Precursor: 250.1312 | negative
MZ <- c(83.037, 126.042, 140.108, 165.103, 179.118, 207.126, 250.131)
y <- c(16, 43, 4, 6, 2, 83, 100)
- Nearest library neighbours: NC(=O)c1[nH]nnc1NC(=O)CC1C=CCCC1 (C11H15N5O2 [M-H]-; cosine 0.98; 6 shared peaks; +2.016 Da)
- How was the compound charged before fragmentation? [M-H]-
- State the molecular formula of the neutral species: C11H17N5O2
- What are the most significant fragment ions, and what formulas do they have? 207.126 C10H15N4O-; 140.108 C8H14NO-; 126.042 C3H4N5O-; 83.037 C2H3N4-
- Chemical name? 4-(3-cyclopentylpropanamido)-1H-1,2,3-triazole-5-carboxamide
- Structure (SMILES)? NC(=O)c1n[nH]nc1NC(=O)CCC1CCCC1
- Which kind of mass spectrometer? Bruker timsTOF Pro 2
- Energy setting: 20/40/60 eV combined
- CCS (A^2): 160.9
